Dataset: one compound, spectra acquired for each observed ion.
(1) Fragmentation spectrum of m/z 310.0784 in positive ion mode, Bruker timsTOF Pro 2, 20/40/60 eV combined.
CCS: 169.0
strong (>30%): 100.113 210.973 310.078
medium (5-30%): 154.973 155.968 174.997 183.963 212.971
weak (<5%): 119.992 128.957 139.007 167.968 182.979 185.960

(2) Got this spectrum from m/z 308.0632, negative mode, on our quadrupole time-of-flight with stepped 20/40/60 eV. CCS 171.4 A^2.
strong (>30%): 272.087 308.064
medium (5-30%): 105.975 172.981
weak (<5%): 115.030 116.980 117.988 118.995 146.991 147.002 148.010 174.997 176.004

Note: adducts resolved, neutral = 309.0711 from 310.0784 as [M+H]+, 309.0705 from 308.0632 as [M-H]-.
formula: C14H16ClN3OS
fragments: from the [M-H]- precursor, 272.087 C14H14N3OS-; 172.981 C8HN2OS-
smiles: CC1CCN(C(=O)c2c[nH]nc2-c2ccc(Cl)s2)CC1
